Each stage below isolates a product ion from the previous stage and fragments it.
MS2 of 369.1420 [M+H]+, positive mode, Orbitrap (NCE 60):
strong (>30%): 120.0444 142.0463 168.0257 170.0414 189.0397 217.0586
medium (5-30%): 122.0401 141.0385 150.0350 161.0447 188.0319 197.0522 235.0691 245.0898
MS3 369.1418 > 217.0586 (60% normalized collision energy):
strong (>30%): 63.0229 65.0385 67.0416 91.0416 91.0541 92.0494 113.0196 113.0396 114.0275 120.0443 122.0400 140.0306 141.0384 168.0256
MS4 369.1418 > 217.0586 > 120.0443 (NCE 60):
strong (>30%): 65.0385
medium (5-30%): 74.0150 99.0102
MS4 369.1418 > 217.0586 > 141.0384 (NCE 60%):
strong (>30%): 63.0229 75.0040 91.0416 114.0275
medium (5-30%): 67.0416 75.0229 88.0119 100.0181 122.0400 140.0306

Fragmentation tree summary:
C18H20F3N2O3+ -(C9H12O2)-> C9H8F3N2O+ -(C2H2F3N)-> C7H6NO+
FORMULA: C18H19F3N2O3
NAME: 6-cyclopropyl-2-[3-(4-methoxyphenoxy)propyl]-4-(trifluoromethyl)-2,3-dihydropyridazin-3-one
SMILES: COc1ccc(OCCCn2nc(C3CC3)cc(C(F)(F)F)c2=O)cc1
